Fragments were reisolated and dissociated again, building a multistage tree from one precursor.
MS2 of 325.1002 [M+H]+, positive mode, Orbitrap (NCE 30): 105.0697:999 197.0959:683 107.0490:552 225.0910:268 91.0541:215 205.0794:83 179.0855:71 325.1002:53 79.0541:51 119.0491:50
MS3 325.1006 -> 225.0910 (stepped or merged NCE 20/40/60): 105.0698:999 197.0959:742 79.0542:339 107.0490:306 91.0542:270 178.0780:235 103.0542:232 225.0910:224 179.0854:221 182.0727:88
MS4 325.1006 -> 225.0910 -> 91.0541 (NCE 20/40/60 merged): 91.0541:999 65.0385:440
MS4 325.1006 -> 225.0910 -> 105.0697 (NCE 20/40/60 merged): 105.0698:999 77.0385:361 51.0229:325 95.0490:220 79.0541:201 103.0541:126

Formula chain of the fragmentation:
C18H17N2O2S+ -(C3H4N2S)-> C15H13O2+ -(C8H6O2)-> C7H7+
C18H17N2O2S+ -(C3H4N2S)-> C15H13O2+ -(C7H4O2)-> C8H9+
1. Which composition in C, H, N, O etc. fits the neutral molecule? C18H16N2O2S
2. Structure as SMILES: c1ccc(C(=O)Nc2nccs2)c(OCCc2ccccc2)c1
